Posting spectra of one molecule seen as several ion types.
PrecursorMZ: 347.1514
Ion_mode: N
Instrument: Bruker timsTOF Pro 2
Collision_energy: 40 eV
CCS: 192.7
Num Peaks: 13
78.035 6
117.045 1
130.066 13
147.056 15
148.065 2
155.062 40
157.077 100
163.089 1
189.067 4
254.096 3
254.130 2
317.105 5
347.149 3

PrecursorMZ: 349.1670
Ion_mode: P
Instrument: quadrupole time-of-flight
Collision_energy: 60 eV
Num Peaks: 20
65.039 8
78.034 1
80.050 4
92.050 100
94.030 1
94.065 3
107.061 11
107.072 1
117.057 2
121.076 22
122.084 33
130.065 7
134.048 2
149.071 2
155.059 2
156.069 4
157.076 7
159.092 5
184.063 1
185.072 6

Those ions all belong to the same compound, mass 348.1587 from 347.1514 as [M-H]-, 348.1597 from 349.1670 as [M+H]+.
- What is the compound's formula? C20H20N4O2
- Fragment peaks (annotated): from the [M-H]- precursor, 157.077 C10H9N2-, 155.062 C10H7N2-, 147.056 C8H7N2O-, 130.066 C9H8N-, 78.035 C5H4N-
- State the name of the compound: N-[4-(N-methylacetamido)phenyl]-1-[(pyridin-3-yl)methyl]-1H-pyrrole-2-carboxamide
- SMILES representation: CC(=O)N(C)c1ccc(NC(=O)c2cccn2Cc2cccnc2)cc1
